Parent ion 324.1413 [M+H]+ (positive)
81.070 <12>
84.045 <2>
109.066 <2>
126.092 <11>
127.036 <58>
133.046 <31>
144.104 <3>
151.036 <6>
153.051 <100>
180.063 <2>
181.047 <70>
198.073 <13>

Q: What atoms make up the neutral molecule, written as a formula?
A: C17H19F2NO3
Q: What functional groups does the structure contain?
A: carboxylic acid, amide, benzene ring, aryl fluoride
Q: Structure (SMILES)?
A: C1(NC(=O)C2CC2c2c(F)cccc2F)CCC(C(=O)O)CC1
Q: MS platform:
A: Bruker timsTOF Pro 2
Q: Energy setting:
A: 40 eV
Q: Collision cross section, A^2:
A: 174.6
